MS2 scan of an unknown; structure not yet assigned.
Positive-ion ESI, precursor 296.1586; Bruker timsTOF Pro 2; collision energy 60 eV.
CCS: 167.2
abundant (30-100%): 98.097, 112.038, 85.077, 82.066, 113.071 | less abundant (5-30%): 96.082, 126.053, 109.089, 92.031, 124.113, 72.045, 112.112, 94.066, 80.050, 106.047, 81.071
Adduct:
[M+H]+
Candidate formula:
C12H20F3N3O2
Top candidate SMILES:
CC(C)CC1C(=O)NCCN1CC(=O)NCC(F)(F)F
